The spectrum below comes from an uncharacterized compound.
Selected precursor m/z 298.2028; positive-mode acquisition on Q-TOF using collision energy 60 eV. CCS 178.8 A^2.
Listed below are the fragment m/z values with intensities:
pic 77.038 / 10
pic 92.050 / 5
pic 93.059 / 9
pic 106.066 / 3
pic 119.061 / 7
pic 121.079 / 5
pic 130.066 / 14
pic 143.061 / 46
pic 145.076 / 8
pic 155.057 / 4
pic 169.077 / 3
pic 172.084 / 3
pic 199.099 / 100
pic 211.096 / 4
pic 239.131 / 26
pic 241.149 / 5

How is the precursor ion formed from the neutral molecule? [M+H]+. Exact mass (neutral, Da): 297.1953. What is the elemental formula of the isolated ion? C17H24N5+. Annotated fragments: 239.131 C14H15N4+; 199.099 C11H11N4+; 145.076 C9H9N2+; 143.061 C9H7N2+; 119.061 C7H7N2+; 93.059 C6H7N+; 92.050 C6H6N+; 77.038 C6H5+. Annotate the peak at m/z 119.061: C7H7N2+. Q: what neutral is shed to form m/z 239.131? C3H9N. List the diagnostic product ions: 77.038 = phenyl. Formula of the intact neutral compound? C17H23N5. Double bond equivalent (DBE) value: 9. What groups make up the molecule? tertiary amine, aniline nitrogen, benzene ring, pyrrolidine, pyrimidine. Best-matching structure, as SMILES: CN(C)CC1CCN(c2cc(Nc3ccccc3)ncn2)C1. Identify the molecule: 6-{3-[(dimethylamino)methyl]pyrrolidin-1-yl}-N-phenylpyrimidin-4-amine.
